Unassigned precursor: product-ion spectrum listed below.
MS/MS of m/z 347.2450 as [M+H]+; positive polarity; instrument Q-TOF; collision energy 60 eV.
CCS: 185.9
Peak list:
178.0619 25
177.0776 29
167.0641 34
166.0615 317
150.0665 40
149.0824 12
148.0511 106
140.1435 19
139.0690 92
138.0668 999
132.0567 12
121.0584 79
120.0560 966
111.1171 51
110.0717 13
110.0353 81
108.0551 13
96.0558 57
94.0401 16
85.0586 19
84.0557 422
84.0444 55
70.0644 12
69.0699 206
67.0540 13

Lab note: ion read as [M+H]+, so M = 347.2450 - 1.0073 = 346.2377 Da.
Filtering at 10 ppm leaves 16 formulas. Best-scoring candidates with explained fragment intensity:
C12H30N10S +0.5 ppm, 67%
C17H35N2O3P -2.3 ppm, 96%
C19H30N4O2 +2.4 ppm, 94%
C18H35ClN2O2 -2.8 ppm, 94%
Tie-break: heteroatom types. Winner C19H30N4O2 (+2.4 ppm, RDBE 7); runner-up C17H35N2O3P needs more element kinds.
Consistent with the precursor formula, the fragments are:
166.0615 C7H8N3O2+, loss of C12H23N
148.0511 C7H6N3O+, loss of C12H25NO
138.0668 C6H8N3O+, loss of C13H23NO
120.0560 C6H6N3+, loss of C13H25NO2
110.0353 C4H4N3O+, loss of C15H27NO
84.0557 C3H6N3+, loss of C16H25NO2
69.0699 C5H9+, loss of C14H22N4O2
Substructure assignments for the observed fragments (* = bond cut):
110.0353 *C(=O)Nc1ccnn1*
84.0557 *Nc1ccnn1*
Structure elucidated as CC1CCCC(N2CC(C(=O)Nc3ccnn3C(C)C)CC2=O)C1C; its formula is C19H30N4O2.
